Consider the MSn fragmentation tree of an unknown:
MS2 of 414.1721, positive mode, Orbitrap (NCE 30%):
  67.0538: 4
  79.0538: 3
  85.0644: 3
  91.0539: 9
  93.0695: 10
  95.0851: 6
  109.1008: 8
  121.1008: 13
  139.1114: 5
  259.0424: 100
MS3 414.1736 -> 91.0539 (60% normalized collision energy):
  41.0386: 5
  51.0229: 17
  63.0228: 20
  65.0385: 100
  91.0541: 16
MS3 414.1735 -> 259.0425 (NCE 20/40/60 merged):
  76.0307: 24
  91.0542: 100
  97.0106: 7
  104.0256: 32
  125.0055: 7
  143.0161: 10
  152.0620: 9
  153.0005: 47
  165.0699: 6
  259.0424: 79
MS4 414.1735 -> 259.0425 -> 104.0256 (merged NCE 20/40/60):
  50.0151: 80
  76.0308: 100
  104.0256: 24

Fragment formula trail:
C23H28NO4S+ -(C16H21NO4S)-> C7H7+
C23H28NO4S+ -(C9H17NO)-> C14H11O3S+ -(C7H7O2S)-> C7H4O+
{"adduct": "[M+H]+", "formula": "C23H27NO4S", "smiles": "c1(CS(=O)(=O)c2cccc(C(=O)NCC3(C)CCOC3C3CC3)c2)ccccc1"}
